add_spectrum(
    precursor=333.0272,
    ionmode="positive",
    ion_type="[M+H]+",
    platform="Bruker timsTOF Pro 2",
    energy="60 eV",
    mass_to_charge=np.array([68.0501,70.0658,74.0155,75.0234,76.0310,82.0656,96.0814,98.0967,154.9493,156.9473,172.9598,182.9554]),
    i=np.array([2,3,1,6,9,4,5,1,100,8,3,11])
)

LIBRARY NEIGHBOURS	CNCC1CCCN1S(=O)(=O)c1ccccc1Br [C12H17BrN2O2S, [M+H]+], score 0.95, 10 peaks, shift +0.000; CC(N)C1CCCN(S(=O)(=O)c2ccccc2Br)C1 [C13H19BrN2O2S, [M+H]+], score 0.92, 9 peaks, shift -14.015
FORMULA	C12H17BrN2O2S
FRAGMENTS	154.9493 C6H4Br+, 96.0814 C6H10N+, 82.0656 C5H8N+, 76.0310 C6H4+, 75.0234 C6H3+
GROUPS	secondary amine; sulfonamide; benzene ring; pyrrolidine; aryl bromide
SMILES	CNCC1CCCN1S(=O)(=O)c1cccc(Br)c1
